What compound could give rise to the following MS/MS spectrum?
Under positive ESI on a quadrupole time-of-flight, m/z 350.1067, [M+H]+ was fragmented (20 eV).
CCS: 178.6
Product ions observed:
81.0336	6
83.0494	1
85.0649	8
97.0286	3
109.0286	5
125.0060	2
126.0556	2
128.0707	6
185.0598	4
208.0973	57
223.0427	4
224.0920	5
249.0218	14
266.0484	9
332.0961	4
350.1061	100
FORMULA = C17H19NO5S
SMILES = O=C(NCC1CCCO1)c1occc1CS(=O)(=O)c1ccccc1
